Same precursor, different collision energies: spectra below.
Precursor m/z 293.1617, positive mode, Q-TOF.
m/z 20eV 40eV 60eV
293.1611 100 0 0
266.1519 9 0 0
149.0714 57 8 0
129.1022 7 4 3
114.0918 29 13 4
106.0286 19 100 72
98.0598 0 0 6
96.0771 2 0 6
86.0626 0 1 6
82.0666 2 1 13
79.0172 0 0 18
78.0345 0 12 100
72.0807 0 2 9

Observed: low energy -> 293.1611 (C14H21N4O3+) base peak; high energy -> 78.0345 (C5H4N+) base peak.
Question: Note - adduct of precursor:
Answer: [M+H]+
Question: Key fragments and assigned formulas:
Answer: 149.0714 C8H9N2O+; 114.0918 C6H12NO+; 106.0286 C6H4NO+; 82.0666 C5H8N+; 79.0172 C5H3O+; 78.0345 C5H4N+
Question: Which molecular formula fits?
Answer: C14H20N4O3
Question: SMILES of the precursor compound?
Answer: CN1CCOC(CN(CC(N)=O)Cc2ccc(C#N)o2)C1
